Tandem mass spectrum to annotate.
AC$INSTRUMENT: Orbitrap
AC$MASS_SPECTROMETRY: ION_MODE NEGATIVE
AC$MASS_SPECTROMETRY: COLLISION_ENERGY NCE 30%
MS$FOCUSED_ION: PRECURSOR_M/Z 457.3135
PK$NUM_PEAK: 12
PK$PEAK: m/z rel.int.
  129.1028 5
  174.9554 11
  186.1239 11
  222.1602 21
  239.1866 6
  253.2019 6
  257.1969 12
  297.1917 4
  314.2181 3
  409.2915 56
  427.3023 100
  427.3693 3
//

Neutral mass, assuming [M-H]-: 457.3135 + 1.0073 = 458.3208 Da.
Entry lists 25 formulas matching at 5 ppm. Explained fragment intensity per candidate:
C19H44F2N6O2S -1.5 ppm, 80%
C21H42N6O5 -1.9 ppm, 94%
C18H43FN6O6 -4.4 ppm, 68%
Note: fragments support C21H42N6O5 best. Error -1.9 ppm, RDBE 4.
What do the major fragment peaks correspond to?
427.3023 C20H39N6O4-, loss of formaldehyde (CH2O)
409.2915 C20H37N6O3-, loss of CH4O2
297.1917 C14H25N4O3-, loss of C7H16N2O2
257.1969 C12H25N4O2-, loss of C9H16N2O3
253.2019 C13H25N4O-, loss of C8H16N2O4
239.1866 C12H23N4O-, loss of C9H18N2O4
222.1602 C12H20N3O-, loss of C9H21N3O4
186.1239 C8H16N3O2-, loss of C13H25N3O3
129.1028 C6H13N2O-, loss of C15H28N4O4
Fragment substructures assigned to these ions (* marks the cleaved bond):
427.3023 *C(NC(=O)C(N)CC(C)C)C(=O)NC(CCCCN)C(=O)NC(CC(C)C)C(N)=O
257.1969 *NC(CCCCN)C(=O)NC(CC(C)C)C(N)=O
With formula C21H42N6O5, the structure that explains the spectrum is C(C(C)C)C(N)C(=O)NC(CO)C(=O)NC(CCCCN)C(=O)NC(CC(C)C)C(N)=O.
